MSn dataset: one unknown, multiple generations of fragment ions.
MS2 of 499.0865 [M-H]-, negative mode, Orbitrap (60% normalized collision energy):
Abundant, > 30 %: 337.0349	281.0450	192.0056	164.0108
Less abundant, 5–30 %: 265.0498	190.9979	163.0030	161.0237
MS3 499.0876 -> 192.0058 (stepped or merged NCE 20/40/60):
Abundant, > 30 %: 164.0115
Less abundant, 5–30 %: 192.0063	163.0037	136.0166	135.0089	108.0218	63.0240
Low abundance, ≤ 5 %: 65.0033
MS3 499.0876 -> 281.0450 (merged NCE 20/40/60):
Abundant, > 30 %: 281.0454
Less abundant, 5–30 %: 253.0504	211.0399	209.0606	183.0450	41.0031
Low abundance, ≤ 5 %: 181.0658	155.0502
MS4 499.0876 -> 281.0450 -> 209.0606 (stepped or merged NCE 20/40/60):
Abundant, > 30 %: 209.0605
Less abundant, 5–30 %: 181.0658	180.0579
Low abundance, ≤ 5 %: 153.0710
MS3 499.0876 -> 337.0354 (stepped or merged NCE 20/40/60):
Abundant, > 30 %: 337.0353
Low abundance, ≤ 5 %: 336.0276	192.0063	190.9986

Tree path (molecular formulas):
C24H19O12- -(C15H15O7)-> C9H4O5-
C24H19O12- -(C6H10O5)-> C18H9O7-
What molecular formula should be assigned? C24H20O12
Where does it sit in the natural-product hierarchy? Shikimates and Phenylpropanoids; Coumarins
Structure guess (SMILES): C(O)C1OC(Oc2cc3oc(=O)c(Oc4ccc5ccc(=O)oc5c4)cc3cc2O)C(O)C(O)C1O
State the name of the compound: demethyldaphnoretin-7-O-glucoside
